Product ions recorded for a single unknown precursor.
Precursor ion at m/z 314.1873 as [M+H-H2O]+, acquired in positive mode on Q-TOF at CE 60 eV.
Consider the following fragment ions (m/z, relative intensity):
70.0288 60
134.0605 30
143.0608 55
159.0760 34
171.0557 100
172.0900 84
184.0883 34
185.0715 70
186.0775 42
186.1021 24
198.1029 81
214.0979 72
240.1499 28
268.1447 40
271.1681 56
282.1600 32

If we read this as [M+H-H2O]+, the neutral should be 314.1873 + 17.0033 = 331.1906 Da.
There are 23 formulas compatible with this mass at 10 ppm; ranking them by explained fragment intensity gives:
C18H25N3O3 +3.0 ppm, 96%
C16H30NO4P -2.0 ppm, 88%
C9H27FN7O3P +2.7 ppm, 87%
C17H30ClNO3 -2.5 ppm, 85%
Result: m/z 186.0775 explained (C11H10N2O+, C18H25N3O3); not explained (C16H30NO4P).
best_formula=C18H25N3O3 ppm_error=+3.0 rdbe=8
Fragment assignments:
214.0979 C12H12N3O+, loss of C6H12O
198.1029 C12H12N3+, loss of C6H12O2
186.0775 C11H10N2O+, loss of C7H14NO
185.0715 C11H9N2O+, loss of C7H15NO
171.0557 C10H7N2O+, loss of C8H17NO
143.0608 C9H7N2+, loss of C9H17NO2
70.0288 C3H4NO+, loss of C15H20N2O
Which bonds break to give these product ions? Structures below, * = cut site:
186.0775 *c1ccccc1NC(=O)CN(*)C1CC1
185.0715 *c1ccccc1NC(=O)CN(*)C1CC1
The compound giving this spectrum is 2-[cyclopropyl(3-hydroxypropyl)amino]-N-[2-(2-oxopyrrolidin-1-yl)phenyl]acetamide, C18H25N3O3, SMILES O=C(CN(CCCO)C1CC1)Nc1ccccc1N1CCCC1=O.
